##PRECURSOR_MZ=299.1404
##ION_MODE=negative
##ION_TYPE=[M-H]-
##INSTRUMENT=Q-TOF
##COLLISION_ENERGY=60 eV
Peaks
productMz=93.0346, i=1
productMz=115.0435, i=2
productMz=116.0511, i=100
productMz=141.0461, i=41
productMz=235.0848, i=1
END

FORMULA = C17H20N2O3
GROUPS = ester, amide, benzene ring, indole
SMILES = CCOC(=O)C1(NC(=O)c2cc3ccccc3[nH]2)CCCC1
